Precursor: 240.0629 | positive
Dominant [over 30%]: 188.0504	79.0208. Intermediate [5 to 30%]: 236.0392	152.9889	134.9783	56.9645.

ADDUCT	[M+Na]+
CANDIDATE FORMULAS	C10H13F2NS (0.0 ppm), C12H11NO3 (-1.0 ppm), C7H12ClN5O (+3.0 ppm), C6H12N5O2P (+3.8 ppm)
FORMULA	C12H11NO3
RDBE	8
INSTRUMENT	Orbitrap ID-X
COLLISION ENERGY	NCE 30
